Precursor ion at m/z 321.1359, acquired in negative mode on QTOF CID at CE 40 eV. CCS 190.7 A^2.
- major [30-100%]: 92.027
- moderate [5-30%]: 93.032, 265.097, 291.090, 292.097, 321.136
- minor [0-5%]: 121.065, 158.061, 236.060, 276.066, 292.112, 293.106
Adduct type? [M-H]-
Based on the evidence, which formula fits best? C18H18N4O2
Annotated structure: CCOc1cccc(C(=O)Nc2cccc(-c3ncn(C)n3)c2)c1
Name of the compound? 3-ethoxy-N-[3-(1-methyl-1H-1,2,4-triazol-3-yl)phenyl]benzamide
